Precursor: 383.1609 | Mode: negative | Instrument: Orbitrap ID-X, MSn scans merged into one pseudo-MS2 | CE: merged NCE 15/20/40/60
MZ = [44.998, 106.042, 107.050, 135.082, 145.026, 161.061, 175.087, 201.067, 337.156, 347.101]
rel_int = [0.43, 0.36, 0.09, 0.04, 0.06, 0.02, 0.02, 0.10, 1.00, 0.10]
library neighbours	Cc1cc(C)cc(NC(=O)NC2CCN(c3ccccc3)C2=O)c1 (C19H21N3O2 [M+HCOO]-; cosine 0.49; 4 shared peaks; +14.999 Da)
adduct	[M+HCOO]-
candidate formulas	C18H24F2N2S (-0.4 ppm), C20H22N2O3 (-1.0 ppm), C11H24FN6O3P (-1.3 ppm), C20H25ClF2 (+4.2 ppm); 22 CHNOPSFCl formulas within 5 ppm
formula	C20H22N2O3
fragments	337.156 C20H21N2O3-, 201.067 C11H9N2O2-, 106.042 C7H6O-
smiles	CCOc1ccc(CC(=O)Nc2cccc(N3CCCC3=O)c2)cc1
name	2-(4-ethoxyphenyl)-N-[3-(2-oxopyrrolidin-1-yl)phenyl]acetamide
